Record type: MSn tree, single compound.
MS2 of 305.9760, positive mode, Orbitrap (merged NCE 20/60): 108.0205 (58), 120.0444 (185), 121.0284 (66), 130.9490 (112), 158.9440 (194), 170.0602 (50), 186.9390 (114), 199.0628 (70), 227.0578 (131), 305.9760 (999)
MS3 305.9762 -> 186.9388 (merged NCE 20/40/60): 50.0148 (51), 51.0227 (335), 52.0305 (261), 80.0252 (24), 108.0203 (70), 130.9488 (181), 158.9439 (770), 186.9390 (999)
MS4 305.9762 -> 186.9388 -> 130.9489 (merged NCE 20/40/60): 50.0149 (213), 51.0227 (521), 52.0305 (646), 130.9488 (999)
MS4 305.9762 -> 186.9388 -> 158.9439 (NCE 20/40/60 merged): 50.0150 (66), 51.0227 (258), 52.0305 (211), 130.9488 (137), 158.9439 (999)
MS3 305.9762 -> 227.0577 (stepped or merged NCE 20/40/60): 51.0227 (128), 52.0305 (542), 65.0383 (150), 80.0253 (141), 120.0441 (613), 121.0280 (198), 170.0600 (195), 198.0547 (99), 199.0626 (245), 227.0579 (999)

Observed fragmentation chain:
C13H9BrNO3+ -(Br)-> C13H9NO3+
ADDUCT	[M+H]+
FORMULA	C13H8BrNO3
SMILES	c1(O)ccc(-c2nc3cc(O)cc(Br)c3o2)cc1
